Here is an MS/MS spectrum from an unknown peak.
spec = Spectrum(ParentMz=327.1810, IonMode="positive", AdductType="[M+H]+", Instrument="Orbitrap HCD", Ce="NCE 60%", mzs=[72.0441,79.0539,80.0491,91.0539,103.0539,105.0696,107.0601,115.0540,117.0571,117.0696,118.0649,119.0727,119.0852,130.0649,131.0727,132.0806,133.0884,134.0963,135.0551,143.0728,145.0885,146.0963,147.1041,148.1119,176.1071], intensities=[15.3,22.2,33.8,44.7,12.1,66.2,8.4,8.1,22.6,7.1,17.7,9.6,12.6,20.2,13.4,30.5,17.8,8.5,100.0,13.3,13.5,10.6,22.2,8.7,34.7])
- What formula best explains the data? C18H22N4O2
- Write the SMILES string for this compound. CNc1ccc(C(=O)NCc2cccc(N3CCOCC3)c2)cn1
